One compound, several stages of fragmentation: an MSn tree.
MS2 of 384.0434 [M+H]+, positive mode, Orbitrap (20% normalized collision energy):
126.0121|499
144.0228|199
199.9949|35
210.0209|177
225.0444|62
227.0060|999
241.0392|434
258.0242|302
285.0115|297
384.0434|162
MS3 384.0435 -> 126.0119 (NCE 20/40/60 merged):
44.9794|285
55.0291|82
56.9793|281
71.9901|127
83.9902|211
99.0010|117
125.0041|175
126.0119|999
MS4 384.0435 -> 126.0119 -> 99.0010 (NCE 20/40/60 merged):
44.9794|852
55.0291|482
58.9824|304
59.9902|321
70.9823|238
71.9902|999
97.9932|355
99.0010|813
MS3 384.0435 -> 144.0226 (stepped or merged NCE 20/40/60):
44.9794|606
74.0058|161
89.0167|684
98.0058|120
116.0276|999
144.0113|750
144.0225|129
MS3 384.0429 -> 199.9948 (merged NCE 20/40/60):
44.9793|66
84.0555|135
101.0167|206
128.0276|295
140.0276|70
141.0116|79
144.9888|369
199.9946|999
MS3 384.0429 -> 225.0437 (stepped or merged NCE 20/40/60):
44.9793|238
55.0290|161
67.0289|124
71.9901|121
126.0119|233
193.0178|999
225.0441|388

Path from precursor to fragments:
C13H14N5O5S2+ -(C9H10N2O5S)-> C4H4N3S+ -(CHN)-> C3H3N2S+
C13H14N5O5S2+ -(C9H8N2O4S)-> C4H6N3OS+
C13H14N5O5S2+ -(C5H5NO3S)-> C8H9N4O2S+
Q: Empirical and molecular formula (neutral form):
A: C13H13N5O5S2
Q: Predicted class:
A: Organoheterocyclic compounds > Lactams > Beta lactams
Q: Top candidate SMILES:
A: CON=C(C(=O)NC1C(=O)N2C(C(=O)O)=CCSC12)c1csc(N)n1
Q: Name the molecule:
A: ceftizoxime
